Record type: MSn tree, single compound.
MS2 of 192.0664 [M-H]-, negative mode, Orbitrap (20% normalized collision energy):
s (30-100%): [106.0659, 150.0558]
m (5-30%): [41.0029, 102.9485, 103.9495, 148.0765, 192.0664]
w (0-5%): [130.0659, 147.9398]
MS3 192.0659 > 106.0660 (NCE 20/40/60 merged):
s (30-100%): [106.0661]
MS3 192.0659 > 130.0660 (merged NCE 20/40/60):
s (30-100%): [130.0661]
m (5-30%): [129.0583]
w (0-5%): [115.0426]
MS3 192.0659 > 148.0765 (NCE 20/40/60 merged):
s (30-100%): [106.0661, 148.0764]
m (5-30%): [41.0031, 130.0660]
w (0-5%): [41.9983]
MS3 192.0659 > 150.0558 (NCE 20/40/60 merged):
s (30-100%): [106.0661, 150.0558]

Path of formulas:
C10H10NO3- -(C3H2O3)-> C7H8N-
C10H10NO3- -(CH2O3)-> C9H8N-
C10H10NO3- -(CO2)-> C9H10NO-
C10H10NO3- -(C2H2O)-> C8H8NO2-
FORMULA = C10H11NO3
SMILES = C(=O)(O)c1cccc(C)c1NC(C)=O
NAME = 2-Acetamido-3-methylbenzoic acid
